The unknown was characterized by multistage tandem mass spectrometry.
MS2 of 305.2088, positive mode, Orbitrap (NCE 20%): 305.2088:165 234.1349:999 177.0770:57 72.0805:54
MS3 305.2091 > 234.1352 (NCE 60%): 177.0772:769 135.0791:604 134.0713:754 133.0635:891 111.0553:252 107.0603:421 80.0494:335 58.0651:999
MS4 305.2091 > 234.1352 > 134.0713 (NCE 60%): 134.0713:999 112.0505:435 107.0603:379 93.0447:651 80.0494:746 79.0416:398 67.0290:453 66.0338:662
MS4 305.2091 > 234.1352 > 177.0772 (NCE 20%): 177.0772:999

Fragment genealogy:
C15H25N6O+ -(C4H9N)-> C11H16N5O+ -(C4H8N2O)-> C7H8N3+
C15H25N6O+ -(C4H9N)-> C11H16N5O+ -(C3H7N)-> C8H9N4O+
1. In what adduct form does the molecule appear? [M+H]+
2. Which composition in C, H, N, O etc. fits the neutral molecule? C15H24N6O
3. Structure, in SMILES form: CN1CCN(c2nccc(CNC(=O)N3CCCC3)n2)CC1
